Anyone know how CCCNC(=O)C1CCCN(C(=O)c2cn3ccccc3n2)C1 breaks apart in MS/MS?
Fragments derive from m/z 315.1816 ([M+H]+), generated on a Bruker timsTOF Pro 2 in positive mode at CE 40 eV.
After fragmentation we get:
117.0459; 8%
144.0569; 4%
145.0407; 100%
153.1396; 5%
CCS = 176.2
